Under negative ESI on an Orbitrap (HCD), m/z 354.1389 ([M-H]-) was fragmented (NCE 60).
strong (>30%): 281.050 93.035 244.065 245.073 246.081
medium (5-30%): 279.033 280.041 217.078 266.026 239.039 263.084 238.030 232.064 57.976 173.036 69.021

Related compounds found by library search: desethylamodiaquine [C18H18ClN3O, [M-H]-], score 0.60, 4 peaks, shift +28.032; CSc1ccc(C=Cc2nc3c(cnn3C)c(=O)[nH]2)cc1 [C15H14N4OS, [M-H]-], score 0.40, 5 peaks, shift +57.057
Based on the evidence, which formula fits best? C20H22ClN3O
Notes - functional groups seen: phenol; tertiary amine; aniline nitrogen; benzene ring; pyridine; aryl chloride
2D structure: c1cc(Nc2ccc(O)c(CN(CC)CC)c2)c2ccc(Cl)cc2n1
Title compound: amodiaquine
